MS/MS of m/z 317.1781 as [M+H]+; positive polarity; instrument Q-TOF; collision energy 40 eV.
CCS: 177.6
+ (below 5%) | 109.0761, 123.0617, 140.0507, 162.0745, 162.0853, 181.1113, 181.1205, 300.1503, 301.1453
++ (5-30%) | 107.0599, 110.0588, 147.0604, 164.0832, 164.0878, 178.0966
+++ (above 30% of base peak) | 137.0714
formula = C17H21FN4O
smiles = NC1CN(Cc2n[nH]c3c2COCC3)CC1c1cccc(F)c1
